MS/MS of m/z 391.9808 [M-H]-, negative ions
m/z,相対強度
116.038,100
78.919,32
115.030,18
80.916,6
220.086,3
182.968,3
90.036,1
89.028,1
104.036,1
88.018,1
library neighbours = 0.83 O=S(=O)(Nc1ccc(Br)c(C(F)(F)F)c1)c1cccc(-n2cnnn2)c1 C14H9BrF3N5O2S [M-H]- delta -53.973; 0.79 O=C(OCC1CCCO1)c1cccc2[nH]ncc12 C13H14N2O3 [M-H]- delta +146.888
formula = C14H12BrN5O2S
fragments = 78.919 Br-
groups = aniline nitrogen, sulfonamide, benzene ring, aryl bromide
smiles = Cc1cc(NS(=O)(=O)c2cccc(-n3cnnn3)c2)ccc1Br
instrument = Bruker timsTOF Pro 2
collision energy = 60 eV
ccs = 178.6
